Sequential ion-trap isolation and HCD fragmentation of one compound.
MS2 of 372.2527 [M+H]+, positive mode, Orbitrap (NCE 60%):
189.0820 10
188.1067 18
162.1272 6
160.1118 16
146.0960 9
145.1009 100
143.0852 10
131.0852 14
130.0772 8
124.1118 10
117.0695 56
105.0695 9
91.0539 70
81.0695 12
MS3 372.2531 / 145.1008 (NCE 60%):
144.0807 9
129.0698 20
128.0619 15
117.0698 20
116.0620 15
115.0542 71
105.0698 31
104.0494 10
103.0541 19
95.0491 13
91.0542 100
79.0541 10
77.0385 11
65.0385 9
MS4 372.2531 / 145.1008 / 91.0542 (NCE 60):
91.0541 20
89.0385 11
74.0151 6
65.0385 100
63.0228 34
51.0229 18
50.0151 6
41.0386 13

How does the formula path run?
C23H34NO3+, minus C12H21NO3 gives C11H13+, minus C4H6 gives C7H7+
1. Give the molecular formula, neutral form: C23H33NO3
2. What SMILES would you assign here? O=C(C1CCC(OCC2CCCO2)CC1)N1CCC(c2ccccc2)CC1
